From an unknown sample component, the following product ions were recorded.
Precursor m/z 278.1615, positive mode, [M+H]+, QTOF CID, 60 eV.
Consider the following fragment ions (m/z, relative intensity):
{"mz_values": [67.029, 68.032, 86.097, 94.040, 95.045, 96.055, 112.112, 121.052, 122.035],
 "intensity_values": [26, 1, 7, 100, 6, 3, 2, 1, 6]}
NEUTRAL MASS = 277.1539
PRECURSOR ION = C13H20N5O2+
FORMULA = C13H19N5O2
SMILES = CC(NC(=O)c1nccnc1N)C(=O)N1CCCCC1
